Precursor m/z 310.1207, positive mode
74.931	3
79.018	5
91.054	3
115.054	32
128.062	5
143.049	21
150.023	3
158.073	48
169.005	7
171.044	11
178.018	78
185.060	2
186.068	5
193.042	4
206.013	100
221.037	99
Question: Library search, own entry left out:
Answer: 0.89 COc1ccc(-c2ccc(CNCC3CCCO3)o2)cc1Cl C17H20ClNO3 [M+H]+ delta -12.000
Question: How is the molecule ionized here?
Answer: [M+H]+
Question: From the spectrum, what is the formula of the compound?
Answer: C16H20ClNO3
Question: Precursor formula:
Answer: C16H21ClNO3+
Question: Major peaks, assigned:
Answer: 221.037 C12H10ClO2+; 206.013 C11H7ClO2+; 178.018 C10H7ClO+
Question: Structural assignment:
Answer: CCC(CO)NCc1ccc(-c2ccc(OC)c(Cl)c2)o1
Question: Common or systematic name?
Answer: 2-({[5-(3-chloro-4-methoxyphenyl)furan-2-yl]methyl}amino)butan-1-ol
Question: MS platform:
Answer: Orbitrap ID-X
Question: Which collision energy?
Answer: NCE 60
